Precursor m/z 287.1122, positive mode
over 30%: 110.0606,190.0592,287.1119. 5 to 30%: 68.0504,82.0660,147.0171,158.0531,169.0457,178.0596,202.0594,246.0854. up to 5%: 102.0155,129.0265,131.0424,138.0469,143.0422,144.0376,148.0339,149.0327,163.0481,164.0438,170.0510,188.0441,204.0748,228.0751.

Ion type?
[M+H]+
Which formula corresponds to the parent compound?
C12H13F3N4O
Fragment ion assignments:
190.0592 C7H7F3N3+, 178.0596 C6H7F3N3+, 110.0606 C6H8NO+, 82.0660 C5H8N+, 68.0504 C4H6N+
Key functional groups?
pyrimidine, trifluoromethyl
Annotated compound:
N-[(3,5-dimethyl-1,2-oxazol-4-yl)methyl]-N-methyl-4-(trifluoromethyl)pyrimidin-2-amine
Best-matching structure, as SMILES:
Cc1noc(C)c1CN(C)c1nccc(C(F)(F)F)n1
MS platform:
Bruker timsTOF Pro 2
Collision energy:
20/40/60 eV combined
CCS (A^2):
154.8
